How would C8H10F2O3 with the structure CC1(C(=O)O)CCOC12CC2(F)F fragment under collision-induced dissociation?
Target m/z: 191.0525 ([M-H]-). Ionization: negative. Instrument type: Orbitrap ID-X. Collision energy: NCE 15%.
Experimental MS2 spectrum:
(62.988;6), (89.004;5), (107.050;100), (127.056;16), (191.052;45)
